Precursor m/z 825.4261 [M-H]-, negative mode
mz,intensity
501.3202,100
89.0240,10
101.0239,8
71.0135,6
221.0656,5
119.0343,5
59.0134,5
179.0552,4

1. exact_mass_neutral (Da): 826.4351
2. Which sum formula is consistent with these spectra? C42H66O16
3. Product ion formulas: 501.3202 C30H45O6-, 101.0239 C4H5O3-, 89.0240 C3H5O3-
4. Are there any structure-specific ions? 59.0134 = acetate or sugar cross-ring ion
5. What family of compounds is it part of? Prenol lipids / Terpene glycosides
6. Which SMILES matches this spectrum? CC1CCC2(C(=O)OC3OC(COC4OC(CO)C(O)C(O)C4O)C(O)C(O)C3O)CCC3(C)C(=CCC4C5(C)CCC(O)C(C)(C(=O)O)C5CCC43C)C2C1(C)O
7. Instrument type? Orbitrap ID-X
8. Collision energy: NCE 30
